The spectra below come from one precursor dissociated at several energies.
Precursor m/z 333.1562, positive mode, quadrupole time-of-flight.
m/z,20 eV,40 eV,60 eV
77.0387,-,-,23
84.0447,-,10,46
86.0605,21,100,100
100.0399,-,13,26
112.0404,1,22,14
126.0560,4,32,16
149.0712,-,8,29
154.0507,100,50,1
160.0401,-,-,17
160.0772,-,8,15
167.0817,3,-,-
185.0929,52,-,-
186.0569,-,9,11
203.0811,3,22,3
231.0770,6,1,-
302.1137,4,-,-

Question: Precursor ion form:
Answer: [M+H]+
Question: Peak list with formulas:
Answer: 203.0811 C11H11N2O2+, 186.0569 C11H8NO2+, 160.0401 C9H6NO2+, 149.0712 C8H9N2O+, 126.0560 C6H8NO2+, 112.0404 C5H6NO2+, 100.0399 C4H6NO2+, 86.0605 C4H8NO+
Question: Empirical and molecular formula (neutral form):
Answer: C16H20N4O4
Question: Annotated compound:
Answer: 3-{3-[3-(4-methoxyphenyl)-1,2,4-oxadiazol-5-yl]propanamido}-N-methylpropanamide
Question: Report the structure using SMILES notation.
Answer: CNC(=O)CCNC(=O)CCc1nc(-c2ccc(OC)cc2)no1
